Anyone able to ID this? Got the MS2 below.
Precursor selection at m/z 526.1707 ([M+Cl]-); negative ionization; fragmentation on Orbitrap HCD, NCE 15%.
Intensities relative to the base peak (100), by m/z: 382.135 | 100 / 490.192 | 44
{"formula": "C22H29N5O8", "smiles": "CCOC(=O)C=CC(=O)N(CC(N)=O)NC(=O)C(C)NC(=O)C(C)NC(=O)OCc1ccccc1"}
